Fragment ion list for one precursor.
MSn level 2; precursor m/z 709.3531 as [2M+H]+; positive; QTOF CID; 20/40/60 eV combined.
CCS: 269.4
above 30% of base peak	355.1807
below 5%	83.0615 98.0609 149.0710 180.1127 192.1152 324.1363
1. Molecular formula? C16H26N4O3S
2. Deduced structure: CN1C(=O)CC(CNS(=O)(=O)CC2CCCC2)C1c1nccn1C
